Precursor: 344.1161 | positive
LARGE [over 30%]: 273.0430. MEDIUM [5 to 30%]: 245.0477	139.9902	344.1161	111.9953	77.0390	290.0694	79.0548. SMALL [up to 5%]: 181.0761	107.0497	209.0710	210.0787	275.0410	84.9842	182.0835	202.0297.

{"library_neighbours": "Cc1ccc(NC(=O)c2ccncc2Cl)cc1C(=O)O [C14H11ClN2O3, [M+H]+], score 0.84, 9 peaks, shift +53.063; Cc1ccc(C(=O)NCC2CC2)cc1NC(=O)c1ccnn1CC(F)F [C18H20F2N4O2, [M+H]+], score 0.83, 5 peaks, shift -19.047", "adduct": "[M+H]+", "formula": "C18H18ClN3O2", "fragments": "290.0694 C14H13ClN3O2+; 273.0430 C14H10ClN2O2+; 245.0477 C13H10ClN2O+; 209.0710 C13H9N2O+; 181.0761 C12H9N2+; 139.9902 C6H3ClNO+; 111.9953 C5H3ClN+; 77.0390 C6H5+", "diagnostic_ions": "77.0390 = phenyl", "name": "3-chloro-N-{5-[(cyclopropylmethyl)carbamoyl]-2-methylphenyl}pyridine-4-carboxamide", "smiles": "Cc1ccc(C(=O)NCC2CC2)cc1NC(=O)c1ccncc1Cl", "instrument": "Bruker timsTOF Pro 2", "collision_energy": "20/40/60 eV combined", "ccs": "187.0"}
